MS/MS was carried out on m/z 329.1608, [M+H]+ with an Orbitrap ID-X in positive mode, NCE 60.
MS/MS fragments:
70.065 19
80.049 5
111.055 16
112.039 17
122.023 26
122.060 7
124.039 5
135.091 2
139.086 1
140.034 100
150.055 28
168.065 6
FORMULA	C17H20N4O3
SMILES	CCOc1ncccc1C(=O)N1CCC(Oc2ccc(C)nn2)C1
